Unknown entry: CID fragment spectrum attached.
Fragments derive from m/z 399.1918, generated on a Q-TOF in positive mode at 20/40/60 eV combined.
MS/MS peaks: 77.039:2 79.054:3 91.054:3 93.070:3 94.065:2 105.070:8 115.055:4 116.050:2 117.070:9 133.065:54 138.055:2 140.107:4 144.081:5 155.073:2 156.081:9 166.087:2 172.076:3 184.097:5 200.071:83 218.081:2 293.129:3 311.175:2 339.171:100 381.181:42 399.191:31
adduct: [M+H]+
formula: C22H26N2O5
smiles: CCc1ccc(-c2cc(C(=O)N3CC4(CCOCC4)CC3CC(=O)O)no2)cc1
